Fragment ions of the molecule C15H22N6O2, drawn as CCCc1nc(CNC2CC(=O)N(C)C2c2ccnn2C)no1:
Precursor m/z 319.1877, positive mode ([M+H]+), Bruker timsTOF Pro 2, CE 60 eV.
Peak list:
m/z | intensity
80.0507 | 17
92.0507 | 15
93.0524 | 12
94.0661 | 15
95.0614 | 100
105.0454 | 14
119.0610 | 32
121.0769 | 25
133.0767 | 11
134.0719 | 21
148.0873 | 18
Ion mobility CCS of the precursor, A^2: 179.9
